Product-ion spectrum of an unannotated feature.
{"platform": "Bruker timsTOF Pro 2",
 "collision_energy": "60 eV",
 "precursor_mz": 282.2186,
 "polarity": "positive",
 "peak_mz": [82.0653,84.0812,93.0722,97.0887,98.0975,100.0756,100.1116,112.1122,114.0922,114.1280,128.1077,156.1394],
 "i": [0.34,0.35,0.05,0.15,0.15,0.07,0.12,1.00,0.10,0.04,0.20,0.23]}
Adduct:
[M+H]+
What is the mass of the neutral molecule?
281.2103
Key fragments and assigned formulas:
156.1394 C9H18NO+, 128.1077 C7H14NO+, 112.1122 C7H14N+, 100.1116 C6H14N+, 98.0975 C6H12N+, 97.0887 C6H11N+, 84.0812 C5H10N+, 82.0653 C5H8N+
Elemental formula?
C15H27N3O2
Total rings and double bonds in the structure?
4
SMILES:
CC(C)C1CN(Cc2noc(C(C)(C)C)n2)CCCO1
